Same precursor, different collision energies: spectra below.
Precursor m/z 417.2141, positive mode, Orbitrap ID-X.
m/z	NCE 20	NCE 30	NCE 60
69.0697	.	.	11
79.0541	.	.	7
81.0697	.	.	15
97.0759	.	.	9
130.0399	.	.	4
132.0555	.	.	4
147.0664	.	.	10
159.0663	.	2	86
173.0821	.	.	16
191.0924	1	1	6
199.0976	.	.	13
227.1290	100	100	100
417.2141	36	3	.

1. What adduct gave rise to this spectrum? [M+H]+
2. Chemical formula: C22H24N8O
3. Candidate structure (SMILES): n1cnc(OCC2CCN(c3ncnc4cnccc34)CC2)cc1-n1nc(C)cc1C
